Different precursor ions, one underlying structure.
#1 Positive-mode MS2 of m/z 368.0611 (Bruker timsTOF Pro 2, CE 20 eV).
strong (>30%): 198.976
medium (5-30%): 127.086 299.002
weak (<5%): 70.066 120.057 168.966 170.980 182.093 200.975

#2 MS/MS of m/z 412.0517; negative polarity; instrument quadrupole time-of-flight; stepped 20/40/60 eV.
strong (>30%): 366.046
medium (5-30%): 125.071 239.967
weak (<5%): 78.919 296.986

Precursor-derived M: 367.0538 from 368.0611 as [M+H]+, 367.0535 from 412.0517 as [M+HCOO]-.
- Candidate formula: C15H18BrN3O3
- Annotated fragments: from the [M+H]+ precursor, 299.002 C11H12BrN2O3+; 198.976 C8H8BrO+; 168.966 C7H6Br+; 127.086 C6H11N2O+
- SMILES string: COc1ccc(Br)cc1CNC(=O)N1CC(=O)N(C2CC2)C1
